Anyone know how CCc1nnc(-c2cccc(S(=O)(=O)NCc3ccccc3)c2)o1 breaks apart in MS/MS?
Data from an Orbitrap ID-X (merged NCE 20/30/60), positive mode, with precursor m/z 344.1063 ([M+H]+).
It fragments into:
mz,intensity
65.038,5
91.054,100
105.033,10
173.071,10
174.079,4
237.033,5
266.060,9
344.106,36
